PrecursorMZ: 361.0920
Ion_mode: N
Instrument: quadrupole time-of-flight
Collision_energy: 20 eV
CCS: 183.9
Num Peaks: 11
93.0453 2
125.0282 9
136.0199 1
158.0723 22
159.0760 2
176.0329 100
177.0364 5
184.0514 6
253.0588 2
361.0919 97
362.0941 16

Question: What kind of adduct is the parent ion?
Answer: [M-H]-
Question: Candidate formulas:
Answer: C17H13F3N4O2 (+0.6 ppm), C13H28Cl2N2OS2 (-7.6 ppm), C14H17F3N4O2S (-8.7 ppm); 119 CHNOPSFCl formulas within 10 ppm
Question: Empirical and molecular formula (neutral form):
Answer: C17H13F3N4O2
Question: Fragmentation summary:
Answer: 184.0514 C10H6N3O-, 176.0329 C7H5F3NO-, 158.0723 C9H8N3-
Question: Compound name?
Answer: N-[4-(difluoromethoxy)-3-fluorophenyl]-5-methyl-1-(pyridin-2-yl)-1H-pyrazole-4-carboxamide
Question: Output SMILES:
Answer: Cc1c(C(=O)Nc2ccc(OC(F)F)c(F)c2)cnn1-c1ccccn1
